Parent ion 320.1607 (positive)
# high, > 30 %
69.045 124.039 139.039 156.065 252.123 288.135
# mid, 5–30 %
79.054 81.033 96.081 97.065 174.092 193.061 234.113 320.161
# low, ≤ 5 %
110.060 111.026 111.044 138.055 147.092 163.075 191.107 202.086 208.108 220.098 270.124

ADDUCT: [M+H]+
FORMULA: C16H21N3O4
SMILES: N(C(=O)c1ccc(COC)o1)C1CC(Cn2ccnc2)CC1O
INSTRUMENT: Orbitrap ID-X
COLLISION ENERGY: NCE 30%
